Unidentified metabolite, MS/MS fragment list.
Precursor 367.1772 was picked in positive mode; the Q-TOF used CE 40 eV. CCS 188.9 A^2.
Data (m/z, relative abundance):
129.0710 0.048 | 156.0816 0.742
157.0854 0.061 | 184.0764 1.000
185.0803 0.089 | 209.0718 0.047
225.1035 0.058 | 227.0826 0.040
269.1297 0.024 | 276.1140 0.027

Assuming [M+H]+, what neutral mass results? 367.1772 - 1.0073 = 366.1699 Da.
Within 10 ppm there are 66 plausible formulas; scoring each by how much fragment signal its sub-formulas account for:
C20H22N4O3 +2.0 ppm, 98%
C10H20F2N10O3 +3.1 ppm, 98%
C14H23N8O2P +4.8 ppm, 94%
Equal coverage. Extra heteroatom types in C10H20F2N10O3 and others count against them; C20H22N4O3 stands (+2.0 ppm, RDBE 12).
Here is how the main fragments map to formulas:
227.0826 C13H11N2O2+, loss of C7H12N2O
225.1035 C14H13N2O+, loss of C6H10N2O2
209.0718 C13H9N2O+, loss of C7H14N2O2
184.0764 C12H10NO+, loss of C8H13N3O2
156.0816 C11H10N+, loss of C9H13N3O3
Putative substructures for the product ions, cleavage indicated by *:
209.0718 *CN(*)C(=O)c1cc2ccc(C)cc2nc1C
184.0764 *C(=O)c1cc2ccc(C)cc2nc1C
156.0816 *c1cc2ccc(C)cc2nc1C
Taken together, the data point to (3R,5R)-1-(2,7-dimethylquinoline-3-carbonyl)-5-(5-ethyl-1,3,4-oxadiazol-2-yl)pyrrolidin-3-ol (C20H22N4O3; o1c(CC)nnc1C1CC(O)CN1C(=O)c1cc2ccc(C)cc2nc1C).
